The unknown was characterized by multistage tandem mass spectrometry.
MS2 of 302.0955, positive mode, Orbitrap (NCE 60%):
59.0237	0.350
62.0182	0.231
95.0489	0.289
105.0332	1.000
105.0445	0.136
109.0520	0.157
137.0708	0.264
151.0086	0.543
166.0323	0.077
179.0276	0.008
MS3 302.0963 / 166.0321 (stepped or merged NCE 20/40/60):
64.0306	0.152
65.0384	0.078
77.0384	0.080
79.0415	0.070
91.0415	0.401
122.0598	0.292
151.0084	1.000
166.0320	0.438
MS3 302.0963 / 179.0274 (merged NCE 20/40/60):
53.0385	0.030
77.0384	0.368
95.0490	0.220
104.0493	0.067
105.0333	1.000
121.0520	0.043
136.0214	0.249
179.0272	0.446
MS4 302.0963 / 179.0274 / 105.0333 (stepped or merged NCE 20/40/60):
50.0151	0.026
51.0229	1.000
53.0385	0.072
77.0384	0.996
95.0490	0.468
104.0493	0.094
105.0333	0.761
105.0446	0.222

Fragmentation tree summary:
C15H16N3O2S+, minus C7H8N2O gives C8H8NOS+
C15H16N3O2S+, minus C7H9NO gives C8H7N2OS+, minus CH2N2S gives C7H5O+
Which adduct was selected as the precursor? [M+H]+. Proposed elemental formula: C15H15N3O2S. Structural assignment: c1ccc(NC(=S)NNC(=O)c2ccccc2)c(OC)c1.
